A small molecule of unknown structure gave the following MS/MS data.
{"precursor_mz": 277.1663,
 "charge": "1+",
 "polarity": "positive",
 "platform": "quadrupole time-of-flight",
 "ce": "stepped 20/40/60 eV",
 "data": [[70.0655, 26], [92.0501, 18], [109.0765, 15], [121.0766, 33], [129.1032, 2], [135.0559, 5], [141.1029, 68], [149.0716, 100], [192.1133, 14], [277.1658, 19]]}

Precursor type [M+H]+; M(neutral) = 277.1663 - 1.0073 = 276.1590 Da.
Q: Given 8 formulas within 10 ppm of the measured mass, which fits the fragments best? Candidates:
C14H20N4O2 +1.4 ppm, 95%
C11H21FN4O3 -2.7 ppm, 40%
C12H25N2O3P -4.5 ppm, 40%
We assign C14H20N4O2, which fits the MS/MS peaks best (+1.4 ppm; RDBE = 7).
Explaining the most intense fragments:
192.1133 C10H14N3O+, loss of C4H7NO
149.0716 C8H9N2O+, loss of C6H12N2O
141.1029 C7H13N2O+, loss of C7H8N2O
135.0559 C7H7N2O+, loss of C7H14N2O
121.0766 C7H9N2+, loss of C7H12N2O2
109.0765 C6H9N2+, loss of C8H12N2O2
92.0501 C6H6N+, loss of C8H15N3O2
70.0655 C4H8N+, loss of C10H13N3O2
Bond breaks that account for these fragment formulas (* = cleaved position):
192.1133 *CN(C)CC(=O)Nc1cccc(C)n1
149.0716 *CC(=O)Nc1cccc(C)n1
141.1029 *CN(C)CC(=O)NCC=C
135.0559 *C(=O)Nc1cccc(C)n1
Structure: C=CCNC(=O)CN(C)CC(=O)Nc1cccc(C)n1 (C14H20N4O2).
